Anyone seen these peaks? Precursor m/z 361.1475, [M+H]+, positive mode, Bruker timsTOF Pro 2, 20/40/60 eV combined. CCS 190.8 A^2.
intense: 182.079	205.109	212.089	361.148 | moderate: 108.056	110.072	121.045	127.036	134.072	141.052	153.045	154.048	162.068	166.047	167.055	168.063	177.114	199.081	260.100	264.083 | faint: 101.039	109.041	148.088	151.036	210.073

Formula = C18H18F2N4O2
Smiles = Cn1cc(-c2cc(CN3CCOC(c4ccc(F)cc4F)C3)on2)cn1
